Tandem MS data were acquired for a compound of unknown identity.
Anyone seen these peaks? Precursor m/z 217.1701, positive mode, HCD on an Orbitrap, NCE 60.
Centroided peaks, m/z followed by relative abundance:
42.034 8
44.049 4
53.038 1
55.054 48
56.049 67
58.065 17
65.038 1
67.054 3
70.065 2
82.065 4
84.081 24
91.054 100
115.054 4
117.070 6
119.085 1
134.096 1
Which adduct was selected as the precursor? [M+H]+
Monoisotopic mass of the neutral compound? 216.1626
Precursor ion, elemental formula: C14H21N2+
Annotate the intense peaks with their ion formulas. 117.070 C9H9+; 91.054 C7H7+; 84.081 C5H10N+; 82.065 C5H8N+; 58.065 C3H8N+; 56.049 C3H6N+; 55.054 C4H7+; 42.034 C2H4N+
Write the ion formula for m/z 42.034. C2H4N+
Neutral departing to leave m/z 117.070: C5H12N2
Can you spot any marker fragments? 91.054 = benzyl/tropylium, 84.081 = tetrahydropyridinium (piperidine type)
Give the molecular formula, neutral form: C14H20N2
Hydrogen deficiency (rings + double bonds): 6
functional_groups: secondary amine; benzene ring; piperidine
Name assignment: GSK-LSD1
Q: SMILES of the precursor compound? N1CCC(NC2CC2c2ccccc2)CC1
